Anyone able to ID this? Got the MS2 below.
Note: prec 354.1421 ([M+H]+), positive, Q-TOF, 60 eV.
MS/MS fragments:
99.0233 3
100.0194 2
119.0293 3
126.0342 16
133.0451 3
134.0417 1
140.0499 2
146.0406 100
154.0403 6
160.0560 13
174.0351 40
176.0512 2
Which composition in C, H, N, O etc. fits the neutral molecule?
C20H17F2N3O
Identify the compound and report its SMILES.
O=C(Nc1c(F)cccc1N1CCCC1)c1cc(F)cc2cccnc12
